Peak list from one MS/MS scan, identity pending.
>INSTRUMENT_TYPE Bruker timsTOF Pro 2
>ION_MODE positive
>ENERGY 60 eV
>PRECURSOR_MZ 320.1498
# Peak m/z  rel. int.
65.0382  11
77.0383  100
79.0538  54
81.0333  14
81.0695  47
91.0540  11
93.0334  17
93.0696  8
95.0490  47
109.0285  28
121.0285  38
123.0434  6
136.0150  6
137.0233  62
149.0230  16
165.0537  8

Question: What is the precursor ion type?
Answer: [M+H]+
Question: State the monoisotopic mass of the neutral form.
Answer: 319.1420
Question: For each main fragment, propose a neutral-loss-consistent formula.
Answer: 137.0233 C7H5O3+; 79.0538 C6H7+; 77.0383 C6H5+
Question: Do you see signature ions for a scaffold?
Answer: 77.0383 = phenyl
Question: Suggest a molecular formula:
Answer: C17H21NO5
Question: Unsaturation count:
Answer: 8
Question: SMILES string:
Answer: CCOc1cc(C(=O)NC2CC=CCC2)ccc1OCC(=O)O
